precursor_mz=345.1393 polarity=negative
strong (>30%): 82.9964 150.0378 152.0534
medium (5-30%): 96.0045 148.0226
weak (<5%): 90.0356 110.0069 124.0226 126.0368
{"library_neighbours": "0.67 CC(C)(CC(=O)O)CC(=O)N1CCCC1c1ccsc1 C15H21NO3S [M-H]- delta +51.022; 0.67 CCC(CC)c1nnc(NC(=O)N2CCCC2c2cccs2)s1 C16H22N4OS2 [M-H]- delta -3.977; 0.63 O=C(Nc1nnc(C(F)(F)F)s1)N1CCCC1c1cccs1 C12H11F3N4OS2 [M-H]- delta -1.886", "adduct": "[M-H]-", "formula": "C17H22N4O2S", "fragments": "152.0534 C8H10NS-, 150.0378 C8H8NS-, 82.9964 C4H3S-", "smiles": "Cn1nc(C2CCCO2)cc1NC(=O)N1CCCC1c1cccs1", "instrument": "Bruker timsTOF Pro 2", "collision_energy": "60 eV", "ccs": "191.6"}
